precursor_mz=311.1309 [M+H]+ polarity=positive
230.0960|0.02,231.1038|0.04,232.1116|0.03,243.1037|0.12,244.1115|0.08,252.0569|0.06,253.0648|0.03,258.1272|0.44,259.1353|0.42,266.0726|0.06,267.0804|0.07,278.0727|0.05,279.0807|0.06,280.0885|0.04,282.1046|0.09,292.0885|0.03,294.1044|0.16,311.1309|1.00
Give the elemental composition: C19H19ClN2
What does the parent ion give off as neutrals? H3N (ammonia) to 294.1044
Any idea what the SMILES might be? C1CC(=C2c3ccc(Cl)cc3CCc3cccnc32)CCN1
Compound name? Desloratadine
Which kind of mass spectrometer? Orbitrap ID-X
CE: merged NCE 15/20/30/60
